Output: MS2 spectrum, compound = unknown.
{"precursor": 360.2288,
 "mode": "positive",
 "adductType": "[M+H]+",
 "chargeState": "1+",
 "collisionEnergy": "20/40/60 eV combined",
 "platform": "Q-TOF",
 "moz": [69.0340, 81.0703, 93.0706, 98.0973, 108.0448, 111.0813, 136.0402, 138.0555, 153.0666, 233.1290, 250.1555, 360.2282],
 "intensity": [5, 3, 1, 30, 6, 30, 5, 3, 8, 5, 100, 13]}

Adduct [M+H]+ -> M = 360.2288 - 1.0073 = 359.2215 Da
Mass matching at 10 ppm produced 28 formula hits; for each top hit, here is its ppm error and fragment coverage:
C20H29N3O3 +1.8 ppm, 100%
C15H30ClN7O +4.1 ppm, 100%
C14H30N7O2P +4.6 ppm, 97%
Coverage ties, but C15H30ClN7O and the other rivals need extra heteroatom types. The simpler C20H29N3O3 is right (+1.8 ppm; RDBE 8).
Key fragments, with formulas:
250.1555 C13H20N3O2+, loss of C7H10O
233.1290 C13H17N2O2+, loss of C7H13NO
153.0666 C7H9N2O2+, loss of C13H21NO
136.0402 C7H6NO2+, loss of C13H24N2O
111.0813 C7H11O+, loss of C13H19N3O2
108.0448 C6H6NO+, loss of C14H24N2O2
98.0973 C6H12N+, loss of C14H18N2O3
Substructures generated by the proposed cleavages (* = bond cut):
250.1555 *N1CC(NC(=O)c2cncc(OC)c2)CCC1C
233.1290 *CC(CCC(*)C)NC(=O)c1cncc(OC)c1
153.0666 *NC(=O)c1cncc(OC)c1
136.0402 *C(=O)c1cncc(OC)c1
Best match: CCC1(C)CC1C(=O)N1CC(NC(=O)c2cncc(OC)c2)CCC1C [C20H29N3O3]
